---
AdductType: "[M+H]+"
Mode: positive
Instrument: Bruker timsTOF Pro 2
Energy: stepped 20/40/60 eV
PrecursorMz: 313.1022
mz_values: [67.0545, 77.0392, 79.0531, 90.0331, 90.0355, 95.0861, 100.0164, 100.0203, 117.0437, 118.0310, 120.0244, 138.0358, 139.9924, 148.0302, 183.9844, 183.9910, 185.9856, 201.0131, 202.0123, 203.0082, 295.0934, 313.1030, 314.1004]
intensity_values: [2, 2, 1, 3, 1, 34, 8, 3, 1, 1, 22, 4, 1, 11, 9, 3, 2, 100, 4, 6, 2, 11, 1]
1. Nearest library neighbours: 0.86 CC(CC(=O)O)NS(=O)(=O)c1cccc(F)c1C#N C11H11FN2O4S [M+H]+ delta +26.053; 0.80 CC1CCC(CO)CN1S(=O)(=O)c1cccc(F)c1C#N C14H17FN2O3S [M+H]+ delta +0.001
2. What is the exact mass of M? 312.0944
3. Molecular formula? C14H17FN2O3S
4. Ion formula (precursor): C14H18FN2O3S+
5. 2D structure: CC1(CO)CCCC1NS(=O)(=O)c1cccc(F)c1C#N
